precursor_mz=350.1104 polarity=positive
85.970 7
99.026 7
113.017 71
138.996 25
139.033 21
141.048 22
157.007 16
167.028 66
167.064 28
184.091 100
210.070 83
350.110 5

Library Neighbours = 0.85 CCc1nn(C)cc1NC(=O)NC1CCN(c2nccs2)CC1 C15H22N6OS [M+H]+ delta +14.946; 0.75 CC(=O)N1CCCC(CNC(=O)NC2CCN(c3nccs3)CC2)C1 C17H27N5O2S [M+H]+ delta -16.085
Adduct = [M+H]+
Candidate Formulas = C15H19N5OS2 (+0.1 ppm), C13H20ClN3O6 (-2.7 ppm), C23H12FN3 (+4.6 ppm); 46 CHNOPSFCl formulas within 5 ppm
Formula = C15H19N5OS2
Precursor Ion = C15H20N5OS2+
Fragments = 210.070 C9H12N3OS+, 184.091 C8H14N3S+, 167.064 C8H11N2S+, 167.028 C7H7N2OS+, 141.048 C6H9N2S+, 139.033 C6H7N2S+, 138.996 C5H3N2OS+, 113.017 C4H5N2S+
Rdbe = 9
Smiles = O=C(Nc1nc(C2CC2)cs1)NC1CCN(c2nccs2)CC1
Instrument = Orbitrap ID-X
Collision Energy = stepped or merged NCE 15/20/60
